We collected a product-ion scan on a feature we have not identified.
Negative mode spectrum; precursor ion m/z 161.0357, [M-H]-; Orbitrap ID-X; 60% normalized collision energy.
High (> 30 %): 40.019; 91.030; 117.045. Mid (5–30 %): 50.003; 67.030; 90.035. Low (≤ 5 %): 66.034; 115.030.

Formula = C8H6N2O2
Smiles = O=C(O)c1ccc2nccn2c1
